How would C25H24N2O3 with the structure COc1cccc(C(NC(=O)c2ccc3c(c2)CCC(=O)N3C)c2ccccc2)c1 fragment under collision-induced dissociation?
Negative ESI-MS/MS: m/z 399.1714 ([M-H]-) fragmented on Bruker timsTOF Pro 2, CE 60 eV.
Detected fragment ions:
strong (>30%): 102.0358 [C7H4N-] 145.0537 [C9H7NO-] 160.0766 [C10H10NO-] 196.0770 [C13H10NO-]
medium (5-30%): 93.0345 [C6H5O-] 118.0300 [C7H4NO-] 222.0560 [C14H8NO2-] 223.0644 [C14H9NO2-]
Collision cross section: 210.5
